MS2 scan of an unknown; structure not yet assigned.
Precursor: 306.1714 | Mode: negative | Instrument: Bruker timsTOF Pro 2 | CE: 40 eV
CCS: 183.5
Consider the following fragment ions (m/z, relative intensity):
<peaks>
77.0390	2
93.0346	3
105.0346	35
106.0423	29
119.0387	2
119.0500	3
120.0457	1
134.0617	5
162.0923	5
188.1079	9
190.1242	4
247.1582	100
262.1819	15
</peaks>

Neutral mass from [M-H]-: 306.1714 + 1.0073 = 307.1787 Da.
Formula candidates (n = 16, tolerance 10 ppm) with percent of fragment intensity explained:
C17H25NO4 +1.0 ppm, 100%
C15H22FN5O -7.0 ppm, 93%
C13H21N7O2 +9.8 ppm, 93%
For C17H25NO4, m/z 262.1819 corresponds to C16H24NO2-; C13H21N7O2 offers no such fragment.
Given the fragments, C17H25NO4 is the most plausible formula (+1.0 ppm; RDBE 6).
The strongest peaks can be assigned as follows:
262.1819 C16H24NO2-, loss of carbon dioxide (CO2)
247.1582 C15H21NO2-, loss of C2H3O2
190.1242 C12H16NO-, loss of C5H8O3
188.1079 C12H14NO-, loss of C5H10O3
162.0923 C10H12NO-, loss of C7H12O3
134.0617 C8H8NO-, loss of C9H16O3
106.0423 C7H6O-, loss of C10H18NO3
105.0346 C7H5O-, loss of C10H19NO3
93.0346 C6H5O-, loss of C11H19NO3
Substructures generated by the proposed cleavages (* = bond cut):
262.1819 *c1ccc(OC)c(CN2CCCOC(C(C)C)C2)c1
106.0423 *c1ccc(OC)c(*)c1
105.0346 *c1ccc(OC)c(*)c1
So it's COc1ccc(C(=O)O)cc1CN1CCCOC(C(C)C)C1, which fits C17H25NO4.
Stereochemistry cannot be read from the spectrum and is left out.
